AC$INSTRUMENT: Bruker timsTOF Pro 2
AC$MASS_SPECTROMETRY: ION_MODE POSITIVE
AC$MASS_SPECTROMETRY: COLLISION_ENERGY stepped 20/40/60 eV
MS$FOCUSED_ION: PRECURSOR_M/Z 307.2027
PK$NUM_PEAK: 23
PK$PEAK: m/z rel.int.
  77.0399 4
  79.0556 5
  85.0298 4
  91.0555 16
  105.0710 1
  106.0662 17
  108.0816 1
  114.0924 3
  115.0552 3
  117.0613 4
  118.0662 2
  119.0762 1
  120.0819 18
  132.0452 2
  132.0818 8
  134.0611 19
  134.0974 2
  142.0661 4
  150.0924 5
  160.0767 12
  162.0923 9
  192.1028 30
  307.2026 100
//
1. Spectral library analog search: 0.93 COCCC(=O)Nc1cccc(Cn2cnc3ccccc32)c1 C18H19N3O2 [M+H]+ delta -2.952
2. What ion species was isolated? [M+H]+
3. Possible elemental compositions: C14H27FN2O4 (-0.2 ppm), C17H26N2O3 (+3.5 ppm), C10H23FN8O2 (+8.6 ppm), C22H26O (-9.6 ppm); 15 CHNOPSFCl formulas within 10 ppm
4. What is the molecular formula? C17H26N2O3
5. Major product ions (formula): 192.1028 C11H14NO2+; 134.0611 C8H8NO+; 120.0819 C8H10N+
6. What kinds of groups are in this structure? amide; methoxy; tertiary amine; benzene ring; morpholine
7. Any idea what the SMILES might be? COCCC(=O)Nc1cccc(CN2CC(C)OC(C)C2)c1
